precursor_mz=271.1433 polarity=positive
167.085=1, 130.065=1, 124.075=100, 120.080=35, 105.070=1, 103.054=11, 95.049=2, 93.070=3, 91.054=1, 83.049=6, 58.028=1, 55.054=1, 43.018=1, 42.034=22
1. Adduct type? [M+H]+
2. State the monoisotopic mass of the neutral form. 270.1368
3. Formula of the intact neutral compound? C16H18N2O2
4. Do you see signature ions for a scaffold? 120.080 = phenylalanine immonium
5. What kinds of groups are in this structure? lactam, secondary amine, benzene ring, furan
6. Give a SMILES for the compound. Cc1ccc(C2NC(Cc3ccccc3)C(=O)N2C)o1
7. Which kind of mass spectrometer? Orbitrap ID-X
8. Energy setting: NCE 60%
